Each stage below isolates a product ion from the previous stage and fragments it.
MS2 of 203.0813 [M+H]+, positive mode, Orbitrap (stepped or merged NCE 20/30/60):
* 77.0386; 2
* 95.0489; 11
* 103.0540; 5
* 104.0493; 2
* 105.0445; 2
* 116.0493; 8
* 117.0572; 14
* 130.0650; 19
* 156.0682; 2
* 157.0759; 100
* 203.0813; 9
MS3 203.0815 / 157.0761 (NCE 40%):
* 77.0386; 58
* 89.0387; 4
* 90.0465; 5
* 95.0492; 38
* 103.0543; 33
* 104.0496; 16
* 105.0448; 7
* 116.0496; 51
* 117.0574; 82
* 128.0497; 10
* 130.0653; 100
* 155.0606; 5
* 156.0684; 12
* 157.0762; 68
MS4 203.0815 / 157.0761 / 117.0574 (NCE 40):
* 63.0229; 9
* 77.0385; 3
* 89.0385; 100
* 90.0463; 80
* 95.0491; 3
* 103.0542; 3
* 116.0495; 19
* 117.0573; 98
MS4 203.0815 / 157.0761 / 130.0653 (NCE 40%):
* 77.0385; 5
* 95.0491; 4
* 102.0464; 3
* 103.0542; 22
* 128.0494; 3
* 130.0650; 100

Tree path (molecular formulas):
C11H11N2O2+, minus CH2O2 gives C10H9N2+, minus C2H2N gives C8H7N+
C11H11N2O2+, minus CH2O2 gives C10H9N2+, minus CHN gives C9H8N+
{"formula": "C11H10N2O2", "smiles": "O=C(O)Cc1ccn(-c2ccccc2)n1"}
